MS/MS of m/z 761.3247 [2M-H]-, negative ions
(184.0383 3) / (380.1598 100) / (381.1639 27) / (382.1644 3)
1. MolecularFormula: C19H22F3N3O2
2. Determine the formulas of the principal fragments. 184.0383 C9H5F3N-
3. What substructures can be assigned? amide, lactam, benzene ring, indole, trifluoromethyl
4. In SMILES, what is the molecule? CC(C)(C)C1NC(=O)CCC1NC(=O)c1cc2ccc(C(F)(F)F)cc2[nH]1
5. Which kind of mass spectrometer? Bruker timsTOF Pro 2
6. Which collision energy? 20/40/60 eV combined
7. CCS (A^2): 259.0
